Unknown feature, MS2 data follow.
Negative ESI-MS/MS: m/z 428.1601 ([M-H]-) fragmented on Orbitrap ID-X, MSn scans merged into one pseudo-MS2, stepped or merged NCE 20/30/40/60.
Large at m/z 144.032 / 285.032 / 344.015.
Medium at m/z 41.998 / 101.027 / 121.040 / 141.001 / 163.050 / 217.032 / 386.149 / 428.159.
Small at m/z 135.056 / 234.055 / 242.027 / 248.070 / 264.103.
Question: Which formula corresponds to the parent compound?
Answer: C25H23N3O4
Question: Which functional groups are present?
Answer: amide; methoxy; benzene ring; pyridine; furan
Question: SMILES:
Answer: COc1ccc(-c2cc(C(=O)NN=C(C)c3ccc(C)o3)c3ccccc3n2)c(OC)c1
